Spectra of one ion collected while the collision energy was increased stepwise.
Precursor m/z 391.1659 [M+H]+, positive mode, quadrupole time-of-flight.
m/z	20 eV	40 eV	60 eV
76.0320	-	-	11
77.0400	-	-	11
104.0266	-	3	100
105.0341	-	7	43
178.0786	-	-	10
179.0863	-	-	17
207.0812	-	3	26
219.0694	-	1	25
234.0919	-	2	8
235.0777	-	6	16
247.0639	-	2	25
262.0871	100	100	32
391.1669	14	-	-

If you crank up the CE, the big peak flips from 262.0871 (C17H12NO2+) to 104.0266 (C7H4O+).
Q: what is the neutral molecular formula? C23H22N2O4. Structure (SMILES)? Cc1ccc(-c2cnc(-c3ccccc3C(=O)N3CCC(C(=O)O)CC3)o2)cc1.
